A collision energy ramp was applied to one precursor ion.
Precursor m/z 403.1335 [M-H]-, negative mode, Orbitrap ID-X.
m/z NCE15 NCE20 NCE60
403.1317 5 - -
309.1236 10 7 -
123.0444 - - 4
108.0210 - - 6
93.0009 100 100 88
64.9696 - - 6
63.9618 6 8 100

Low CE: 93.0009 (C2H5O2S-) most intense. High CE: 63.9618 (O2S-) most intense.
- Assigned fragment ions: 309.1236 C18H17N2O3-, 93.0009 C2H5O2S-, 63.9618 O2S-
- Formula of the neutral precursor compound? C20H24N2O5S
- Substance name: N-[1-(ethanesulfonyl)-1,2,3,4-tetrahydroquinolin-6-yl]-2-(2-methoxyphenoxy)acetamide
- Annotation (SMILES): CCS(=O)(=O)N1CCCc2cc(NC(=O)COc3ccccc3OC)ccc21
